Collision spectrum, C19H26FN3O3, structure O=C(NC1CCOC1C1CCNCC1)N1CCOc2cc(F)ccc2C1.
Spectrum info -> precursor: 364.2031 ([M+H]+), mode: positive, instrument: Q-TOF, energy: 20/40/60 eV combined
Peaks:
strong (>30%): 364.2035 197.1288
medium (5-30%): 194.0615 168.0827 154.1234 151.0557 125.0401 123.0608 110.0968
weak (<5%): 97.0452 82.0657
